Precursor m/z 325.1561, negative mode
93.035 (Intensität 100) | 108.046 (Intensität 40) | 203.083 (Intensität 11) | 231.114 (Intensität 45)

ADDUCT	[M-H]-
NEUTRAL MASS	326.1630
FORMULA	C19H22N2O3
RDBE	10
SMILES	Cc1cc(=O)c(C(=O)NC2CCCCC2Oc2ccccc2)c[nH]1
INSTRUMENT	Bruker timsTOF Pro 2
COLLISION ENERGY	40 eV
CCS	182.2
